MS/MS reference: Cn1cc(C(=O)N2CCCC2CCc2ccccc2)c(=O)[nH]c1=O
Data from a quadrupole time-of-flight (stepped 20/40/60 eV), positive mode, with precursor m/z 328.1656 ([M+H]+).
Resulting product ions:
91.055 174
115.055 33
117.071 147
153.030 999
159.118 58
170.057 63
171.041 36
176.144 89
182.057 214
310.155 40
328.166 708
CCS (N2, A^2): 169.9
